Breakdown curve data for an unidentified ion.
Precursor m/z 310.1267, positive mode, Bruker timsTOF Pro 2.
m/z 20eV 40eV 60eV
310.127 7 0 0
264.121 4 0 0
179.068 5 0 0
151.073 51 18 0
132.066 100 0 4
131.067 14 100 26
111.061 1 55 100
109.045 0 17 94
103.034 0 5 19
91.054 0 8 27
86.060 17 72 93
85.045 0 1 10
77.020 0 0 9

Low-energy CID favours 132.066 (C5H10NO3+), whereas high-energy CID favours 111.061 (C7H8F+).
1. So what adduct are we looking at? [M+H]+
2. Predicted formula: C13H18F3NO4
3. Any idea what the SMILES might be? C1CCC(C(=O)N2CCOCC2C(=O)O)CC1C(F)(F)F
